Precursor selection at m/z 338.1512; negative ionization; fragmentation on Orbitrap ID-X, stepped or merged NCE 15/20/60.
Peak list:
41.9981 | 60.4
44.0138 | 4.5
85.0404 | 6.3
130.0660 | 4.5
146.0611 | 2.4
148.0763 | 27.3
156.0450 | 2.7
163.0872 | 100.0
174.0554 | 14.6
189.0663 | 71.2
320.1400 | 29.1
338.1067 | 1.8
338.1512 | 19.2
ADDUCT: [M-H]-
NEUTRAL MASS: 339.1583
FORMULA: C19H21N3O3
GROUPS: amide, alcohol, urea, benzene ring
SMILES: O=C(NCCNC(=O)c1ccccc1)NC1c2ccccc2CC1O
